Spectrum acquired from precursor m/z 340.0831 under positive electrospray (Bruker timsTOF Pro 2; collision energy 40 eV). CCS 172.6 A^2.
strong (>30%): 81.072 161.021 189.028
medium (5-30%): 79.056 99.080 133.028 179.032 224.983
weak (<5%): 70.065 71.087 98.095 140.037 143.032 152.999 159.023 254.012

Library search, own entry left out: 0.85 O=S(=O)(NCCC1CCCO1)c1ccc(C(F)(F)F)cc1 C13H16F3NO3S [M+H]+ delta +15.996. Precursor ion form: [M+H]+. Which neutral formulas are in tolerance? C12H19Cl2N3O4 (+1.7 ppm), C13H16F3NO4S (+1.8 ppm), C11H13F4N5OS (-5.5 ppm), C10H16Cl2FN7O (-5.7 ppm); 87 CHNOPSFCl formulas within 10 ppm. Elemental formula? C13H16F3NO4S. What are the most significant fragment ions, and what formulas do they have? 224.983 C7H4F3O3S+; 161.021 C7H4F3O+; 99.080 C6H11O+; 81.072 C6H9+; 71.087 C5H11+. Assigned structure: O=S(=O)(NCC1CCCOC1)c1cc(O)cc(C(F)(F)F)c1.
